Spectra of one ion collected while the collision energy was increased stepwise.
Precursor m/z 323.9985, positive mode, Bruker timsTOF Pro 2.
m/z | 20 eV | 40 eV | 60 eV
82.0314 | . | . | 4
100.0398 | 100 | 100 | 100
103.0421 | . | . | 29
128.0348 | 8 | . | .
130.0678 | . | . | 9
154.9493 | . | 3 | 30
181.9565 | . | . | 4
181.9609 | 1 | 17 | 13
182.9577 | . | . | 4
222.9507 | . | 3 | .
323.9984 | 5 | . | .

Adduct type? [M+H]+
Give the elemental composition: C12H10BrN3O3
Deduced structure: O=C1OCCN1Cc1nc(-c2cccc(Br)c2)no1
